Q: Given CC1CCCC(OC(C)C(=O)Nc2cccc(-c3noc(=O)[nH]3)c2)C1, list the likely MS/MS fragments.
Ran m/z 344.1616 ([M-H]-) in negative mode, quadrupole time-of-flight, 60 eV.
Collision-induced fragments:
| m/z | rel. int. | ion |
|---|---|---|
| 187.0508 | 26 |  |
| 186.0654 | 5 | C10H8N3O- |
| 175.0388 | 6 |  |
| 171.0450 | 12 | C11H7O2- |
| 158.0363 | 19 | C8H4N3O- |
| 144.0570 | 14 |  |
| 142.0407 | 5 |  |
| 133.0408 | 100 | C7H5N2O- |
| 132.0567 | 52 | C7H6N3- |
| 131.0484 | 62 | C9H7O- |
| 117.0452 | 7 | C7H5N2- |
| 115.0303 | 8 | C7H3N2- |
| 111.0818 | 18 | C7H11O- |
| 109.0665 | 9 | C7H9O- |
| 104.0379 | 26 |  |
| 90.0350 | 13 | C6H4N- |
